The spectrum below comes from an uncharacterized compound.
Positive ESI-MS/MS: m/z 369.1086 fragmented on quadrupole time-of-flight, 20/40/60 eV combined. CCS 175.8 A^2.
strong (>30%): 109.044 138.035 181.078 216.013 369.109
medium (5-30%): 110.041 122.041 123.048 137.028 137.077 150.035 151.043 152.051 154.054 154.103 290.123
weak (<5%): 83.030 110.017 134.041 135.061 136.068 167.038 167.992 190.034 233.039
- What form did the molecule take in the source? [M+H]+
- Which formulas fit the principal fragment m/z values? 216.013 C8H7FNO3S+; 181.078 C9H10FN2O+; 138.035 C7H5FNO+
- Assign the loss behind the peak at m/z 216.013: C9H12FN
- Molecular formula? C17H18F2N2O3S
- Hydrogen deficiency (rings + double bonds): 9
- Functional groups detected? amide; aniline nitrogen; sulfonamide; benzene ring; aryl fluoride
- Please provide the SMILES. CC(Cc1ccccc1F)NC(=O)c1cc(F)ccc1NS(C)(=O)=O
